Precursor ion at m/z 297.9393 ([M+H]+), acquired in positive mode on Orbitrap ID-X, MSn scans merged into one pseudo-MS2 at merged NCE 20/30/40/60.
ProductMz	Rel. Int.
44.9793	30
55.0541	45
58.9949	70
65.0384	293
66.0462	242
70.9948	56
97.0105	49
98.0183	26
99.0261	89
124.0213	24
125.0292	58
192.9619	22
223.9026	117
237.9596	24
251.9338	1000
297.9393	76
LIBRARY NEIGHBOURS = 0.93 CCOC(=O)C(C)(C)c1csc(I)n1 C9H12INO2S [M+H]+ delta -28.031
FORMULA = C7H8INO2S
SMILES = CC(C)(C(=O)O)c1csc(I)n1
